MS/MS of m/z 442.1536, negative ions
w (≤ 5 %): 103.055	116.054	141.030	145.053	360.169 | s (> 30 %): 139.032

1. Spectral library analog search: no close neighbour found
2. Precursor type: [M+HCOO]-
3. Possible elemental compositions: C22H24ClN3O2 (-0.8 ppm), C13H28N5O5PS (+1.3 ppm), C13H26F3NO9 (-1.4 ppm), C17H26F3NO4S (+4.9 ppm); 108 CHNOPSFCl formulas within 10 ppm
4. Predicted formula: C22H24ClN3O2
5. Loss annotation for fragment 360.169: CH3ClO2
6. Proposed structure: CC(C(=O)NCC1CC(=O)N(C2CC2)C1c1ccncc1)c1ccccc1Cl
7. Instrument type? Bruker timsTOF Pro 2
8. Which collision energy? 40 eV
9. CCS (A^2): 200.7
